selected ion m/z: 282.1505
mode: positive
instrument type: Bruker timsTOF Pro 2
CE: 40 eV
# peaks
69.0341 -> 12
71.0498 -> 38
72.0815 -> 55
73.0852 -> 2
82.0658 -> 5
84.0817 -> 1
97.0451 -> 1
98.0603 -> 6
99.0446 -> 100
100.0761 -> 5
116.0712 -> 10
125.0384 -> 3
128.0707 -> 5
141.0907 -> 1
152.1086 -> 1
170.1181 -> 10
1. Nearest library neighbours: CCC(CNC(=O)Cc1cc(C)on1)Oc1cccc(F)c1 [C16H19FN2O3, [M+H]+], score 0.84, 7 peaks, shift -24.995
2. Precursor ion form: [M+H]+
3. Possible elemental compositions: C15H20FNO3 (+1.8 ppm), C18H19NO2 (+5.9 ppm), C10H23N3O4S (+8.2 ppm); 16 CHNOPSFCl formulas within 10 ppm
4. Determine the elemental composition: C15H20FNO3
5. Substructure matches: amide, benzene ring, aryl fluoride
6. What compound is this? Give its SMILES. CCC(CNC(=O)C1CCOC1)Oc1ccccc1F
